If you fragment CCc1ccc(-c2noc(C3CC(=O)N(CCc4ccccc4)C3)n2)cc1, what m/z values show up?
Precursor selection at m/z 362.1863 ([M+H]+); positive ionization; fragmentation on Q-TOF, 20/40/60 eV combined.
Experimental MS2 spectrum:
30-100%	105.0708 [C8H9+],188.1078 [C12H14NO+],362.1866 [C22H24N3O2+]
5-30%	103.0551 [C8H7+],134.0973 [C9H12N+],147.0927 [C9H11N2+],216.1027
Collision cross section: 190.6
